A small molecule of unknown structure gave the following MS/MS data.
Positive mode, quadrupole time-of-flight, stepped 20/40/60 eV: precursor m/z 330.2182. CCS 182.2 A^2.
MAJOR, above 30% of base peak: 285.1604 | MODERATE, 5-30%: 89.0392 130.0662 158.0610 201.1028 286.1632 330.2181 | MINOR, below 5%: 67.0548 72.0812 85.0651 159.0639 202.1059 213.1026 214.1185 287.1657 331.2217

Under [M+H]+, neutral M equals 330.2182 - 1.0073 = 329.2109 Da.
Candidates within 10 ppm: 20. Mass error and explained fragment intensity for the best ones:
C11H29ClFN7O +0.9 ppm, 72%
C10H29FN7O2P +1.5 ppm, 74%
C19H27N3O2 +1.8 ppm, 80%
C14H28ClN7 +4.4 ppm, 72%
C12H24FN9O +6.5 ppm, 65%
Fragment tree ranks C19H27N3O2 first (+1.8 ppm, RDBE 8).
Interpreting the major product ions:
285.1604 C17H21N2O2+, loss of dimethylamine or ethylamine (C2H7N)
201.1028 C12H13N2O+, loss of C7H15NO
158.0610 C10H8NO+, loss of C9H20N2O
130.0662 C9H8N+, loss of C10H20N2O2
85.0651 C5H9O+, loss of C14H19N3O
We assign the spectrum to N-[2-(dimethylamino)ethyl]-1-methyl-N-[(oxolan-2-yl)methyl]-1H-indole-2-carboxamide, formula C19H27N3O2, SMILES CN(C)CCN(CC1CCCO1)C(=O)c1cc2ccccc2n1C.
